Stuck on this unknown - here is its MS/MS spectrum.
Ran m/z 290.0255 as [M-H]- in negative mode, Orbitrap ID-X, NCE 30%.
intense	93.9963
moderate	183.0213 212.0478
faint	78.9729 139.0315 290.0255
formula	C11H14ClNO4S
smiles	CS(=O)(=O)NCC(Cc1ccc(Cl)cc1)C(=O)O
name	2-[(4-chlorophenyl)methyl]-3-methanesulfonamidopropanoic acid
